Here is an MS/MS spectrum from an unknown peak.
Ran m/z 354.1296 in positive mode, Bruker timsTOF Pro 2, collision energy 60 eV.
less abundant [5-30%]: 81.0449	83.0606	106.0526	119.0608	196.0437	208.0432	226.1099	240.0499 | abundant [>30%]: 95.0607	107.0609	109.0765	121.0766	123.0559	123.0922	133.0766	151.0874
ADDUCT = [M+H]+
FORMULA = C14H14F3N7O
GROUPS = aniline nitrogen; imidazole; trifluoromethyl
SMILES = Cn1ccnc1C1OCCC1Nc1ccc2nnc(C(F)(F)F)n2n1
